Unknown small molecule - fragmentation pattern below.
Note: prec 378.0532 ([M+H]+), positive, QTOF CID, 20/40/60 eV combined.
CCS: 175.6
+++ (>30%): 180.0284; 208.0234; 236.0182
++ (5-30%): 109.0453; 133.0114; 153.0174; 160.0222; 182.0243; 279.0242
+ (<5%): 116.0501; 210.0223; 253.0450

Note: [M+H]+ assumed; M = 378.0532 - 1.0073 = 377.0459 Da.
Mass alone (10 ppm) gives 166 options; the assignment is C14H11F4N3O3S, error +0.5 ppm, RDBE 9.
What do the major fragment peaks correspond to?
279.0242 C12H8FN2O3S+, loss of C2H4F3N
236.0182 C11H7FNO2S+, loss of C3H5F3N2O
109.0453 C7H6F+, loss of C7H6F3N3O3S; fluorobenzyl
Rough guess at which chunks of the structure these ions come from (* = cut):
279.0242 *C(=O)NC(=O)Cn1c(-c2ccccc2F)csc1=O
236.0182 *C(=O)Cn1c(-c2ccccc2F)csc1=O
Conclusion: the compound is O=C(Cn1c(-c2ccccc2F)csc1=O)NC(=O)NCC(F)(F)F, formula C14H11F4N3O3S.
